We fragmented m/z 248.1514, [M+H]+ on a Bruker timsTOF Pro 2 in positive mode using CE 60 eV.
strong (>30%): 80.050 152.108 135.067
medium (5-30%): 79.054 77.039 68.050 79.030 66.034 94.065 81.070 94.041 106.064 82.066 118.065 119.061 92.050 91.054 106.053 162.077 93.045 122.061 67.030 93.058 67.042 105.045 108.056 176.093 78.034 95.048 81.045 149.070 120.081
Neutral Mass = 247.1433
Precursor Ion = C12H18N5O+
Formula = C12H17N5O
Smiles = Cc1nnc2ccc(N3CC(CO)CC3C)nn12
Name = (5-methyl-1-{3-methyl-[1,2,4]triazolo[4,3-b]pyridazin-6-yl}pyrrolidin-3-yl)methanol
